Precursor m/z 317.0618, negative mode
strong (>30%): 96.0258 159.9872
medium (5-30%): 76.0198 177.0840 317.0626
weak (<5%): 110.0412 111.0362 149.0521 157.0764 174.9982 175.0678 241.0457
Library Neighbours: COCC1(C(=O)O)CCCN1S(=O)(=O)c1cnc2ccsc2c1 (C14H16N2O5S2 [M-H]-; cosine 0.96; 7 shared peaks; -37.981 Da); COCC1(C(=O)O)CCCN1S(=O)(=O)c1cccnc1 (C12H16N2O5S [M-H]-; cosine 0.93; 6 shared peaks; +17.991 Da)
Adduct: [M-H]-
Formula: C12H15FN2O5S
Smiles: C1CN(S(=O)(=O)c2cncc(F)c2)C(COC)(C(=O)O)C1
Instrument: Bruker timsTOF Pro 2
Collision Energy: 20/40/60 eV combined
Ccs: 162.3
